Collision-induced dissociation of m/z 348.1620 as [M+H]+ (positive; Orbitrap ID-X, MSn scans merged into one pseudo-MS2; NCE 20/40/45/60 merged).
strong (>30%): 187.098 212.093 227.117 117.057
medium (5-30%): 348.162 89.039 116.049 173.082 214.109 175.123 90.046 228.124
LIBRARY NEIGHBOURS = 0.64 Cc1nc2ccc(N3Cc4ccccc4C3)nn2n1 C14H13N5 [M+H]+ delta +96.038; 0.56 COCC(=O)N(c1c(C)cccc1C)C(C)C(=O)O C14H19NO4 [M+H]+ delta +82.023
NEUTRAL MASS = 347.1558
FORMULA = C17H19F2N5O
NAME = 2,2-difluoro-1-{4-[3-(pyridin-3-yl)-1H-pyrazol-5-yl]piperazin-1-yl}pent-4-en-1-one
SMILES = c1ncccc1-c1cc(N2CCN(C(=O)C(F)(F)CC=C)CC2)n[nH]1
